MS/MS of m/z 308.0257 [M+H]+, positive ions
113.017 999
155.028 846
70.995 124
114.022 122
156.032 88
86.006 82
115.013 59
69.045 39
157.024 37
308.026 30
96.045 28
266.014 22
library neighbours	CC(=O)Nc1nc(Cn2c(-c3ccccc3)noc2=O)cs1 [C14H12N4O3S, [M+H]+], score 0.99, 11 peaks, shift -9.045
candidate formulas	C13H10ClN3O2S (+0.6 ppm), C11H15ClNO3PS (-4.7 ppm), C9H3F2N9S (-5.2 ppm), C8H16ClFNO4PS (-8.5 ppm), C10H11Cl2F4NO (+9.9 ppm); 68 CHNOPSFCl formulas within 10 ppm
formula	C13H10ClN3O2S
smiles	O(Cc1csc(NC(C)=O)n1)c1ccc(C#N)c(Cl)c1
instrument	Bruker timsTOF Pro 2
collision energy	stepped 20/40/60 eV
ccs	174.2
